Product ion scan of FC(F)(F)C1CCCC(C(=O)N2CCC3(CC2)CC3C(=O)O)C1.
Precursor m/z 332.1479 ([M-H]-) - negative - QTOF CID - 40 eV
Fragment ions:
+++ [>30%]:
154.0875,194.0801,288.1595,332.1497
++ [5-30%]:
134.0608,136.0767,228.1392,268.1508
Ion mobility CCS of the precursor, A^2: 181.9
